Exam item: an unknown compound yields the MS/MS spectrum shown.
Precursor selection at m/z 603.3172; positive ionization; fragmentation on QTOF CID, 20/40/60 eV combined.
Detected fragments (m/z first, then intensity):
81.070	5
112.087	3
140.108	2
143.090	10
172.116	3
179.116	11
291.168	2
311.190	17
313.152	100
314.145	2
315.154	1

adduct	[2M+Na]+
neutral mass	290.1630
precursor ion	C32H44N4NaO6+
fragments	313.152 C16H22N2NaO3+, 179.116 C8H16N2NaO+, 81.070 C6H9+
formula	C16H22N2O3
groups	amide; lactam; phenol; benzene ring
smiles	CC(CCN1CCCC1=O)NC(=O)Cc1ccccc1O
